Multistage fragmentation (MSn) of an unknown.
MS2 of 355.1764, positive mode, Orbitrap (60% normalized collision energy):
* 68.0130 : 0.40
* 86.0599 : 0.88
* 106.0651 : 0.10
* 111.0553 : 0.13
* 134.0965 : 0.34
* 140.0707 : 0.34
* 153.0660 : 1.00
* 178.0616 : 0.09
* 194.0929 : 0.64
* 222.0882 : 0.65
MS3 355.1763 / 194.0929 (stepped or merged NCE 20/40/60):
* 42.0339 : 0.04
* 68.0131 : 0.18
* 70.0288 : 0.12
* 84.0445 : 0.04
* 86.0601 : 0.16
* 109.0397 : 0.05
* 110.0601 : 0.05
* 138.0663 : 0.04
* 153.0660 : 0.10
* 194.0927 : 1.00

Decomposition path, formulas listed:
C19H23N4O3+, minus C10H11NO gives C9H12N3O2+
Q: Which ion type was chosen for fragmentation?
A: [M+H]+
Q: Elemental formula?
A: C19H22N4O3
Q: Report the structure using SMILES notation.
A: CC1Cc2ccccc2N1C(=O)Cc1nc(=O)cc(N2CCOCC2)[nH]1
